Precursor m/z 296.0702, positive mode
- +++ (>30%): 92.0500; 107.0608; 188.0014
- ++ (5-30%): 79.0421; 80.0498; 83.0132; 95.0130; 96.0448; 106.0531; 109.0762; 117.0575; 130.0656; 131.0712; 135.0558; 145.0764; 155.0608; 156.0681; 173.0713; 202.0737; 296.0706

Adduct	[M+H]+
Candidate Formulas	C12H13N3O4S (+0.8 ppm), C13H6FN7O (+3.9 ppm), C14H14ClNO4 (+6.1 ppm), C11H16F2NO2PS (+7.4 ppm), C10H16ClFN3O2P (-7.9 ppm); 51 CHNOPSFCl formulas within 10 ppm
Formula	C12H13N3O4S
Fragments	188.0014 C6H6NO4S+, 107.0608 C6H7N2+, 92.0500 C6H6N+
Name	5-(methylsulfamoyl)-N-[(pyridin-3-yl)methyl]furan-3-carboxamide
Smiles	o1cc(C(=O)NCc2cccnc2)cc1S(=O)(=O)NC
Instrument	Bruker timsTOF Pro 2
Collision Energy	40 eV
Ccs	177.3
